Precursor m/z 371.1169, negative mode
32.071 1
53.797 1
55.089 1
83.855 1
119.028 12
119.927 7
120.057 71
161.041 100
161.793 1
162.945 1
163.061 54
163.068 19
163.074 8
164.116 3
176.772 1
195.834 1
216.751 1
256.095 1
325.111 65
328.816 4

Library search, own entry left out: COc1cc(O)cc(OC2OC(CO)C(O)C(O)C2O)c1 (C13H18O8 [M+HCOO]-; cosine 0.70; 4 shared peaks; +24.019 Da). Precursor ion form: [M+HCOO]-. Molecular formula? C17H15FN4O2. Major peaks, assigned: 325.111 C17H14FN4O2-; 161.041 C10H6FO-; 120.057 C6H6N3-. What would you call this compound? 5-(2-fluorophenyl)-N-{5H,6H,7H,8H-[1,2,4]triazolo[1,5-a]pyridin-6-yl}furan-2-carboxamide. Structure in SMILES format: c1nc2n(n1)CC(NC(=O)c1ccc(-c3ccccc3F)o1)CC2. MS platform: Bruker timsTOF Pro 2. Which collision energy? 40 eV. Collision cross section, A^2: 188.5.
